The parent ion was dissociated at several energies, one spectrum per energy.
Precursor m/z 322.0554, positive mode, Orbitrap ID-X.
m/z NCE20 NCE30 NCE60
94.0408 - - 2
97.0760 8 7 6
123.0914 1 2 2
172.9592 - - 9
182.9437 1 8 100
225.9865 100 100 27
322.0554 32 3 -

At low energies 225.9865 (C9H9BrNO+) dominates the spectrum; 182.9437 (C7H4BrO+) does so at high energies.
Give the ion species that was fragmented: [M+H]+
Annotated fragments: 225.9865 C9H9BrNO+; 182.9437 C7H4BrO+
Formula: C14H16BrN3O
Give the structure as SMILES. Cc1cc(C)n(CCNC(=O)c2cccc(Br)c2)n1
